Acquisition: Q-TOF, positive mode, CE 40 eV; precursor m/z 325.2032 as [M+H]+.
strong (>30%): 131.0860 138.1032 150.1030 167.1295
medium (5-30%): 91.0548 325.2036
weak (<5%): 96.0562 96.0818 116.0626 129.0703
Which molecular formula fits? C19H24N4O. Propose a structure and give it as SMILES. O=C(NCc1nnc2n1CCCCC2)C1CCCc2ccccc21.
